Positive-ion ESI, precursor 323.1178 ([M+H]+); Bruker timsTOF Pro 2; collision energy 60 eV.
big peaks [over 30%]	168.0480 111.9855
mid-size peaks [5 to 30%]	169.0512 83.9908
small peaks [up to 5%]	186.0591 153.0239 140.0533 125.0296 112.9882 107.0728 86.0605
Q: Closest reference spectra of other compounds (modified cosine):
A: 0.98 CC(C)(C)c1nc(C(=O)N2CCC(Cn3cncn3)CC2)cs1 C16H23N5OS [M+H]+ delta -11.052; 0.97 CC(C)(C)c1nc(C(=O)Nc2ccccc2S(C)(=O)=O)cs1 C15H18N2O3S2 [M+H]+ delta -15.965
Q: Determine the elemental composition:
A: C14H18N4O3S
Q: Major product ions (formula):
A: 168.0480 C8H10NOS+; 111.9855 C4H2NOS+; 83.9908 C3H2NS+
Q: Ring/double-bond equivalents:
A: 8
Q: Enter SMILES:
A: C1(c2ncon2)COCCN1C(=O)c1csc(C(C)(C)C)n1
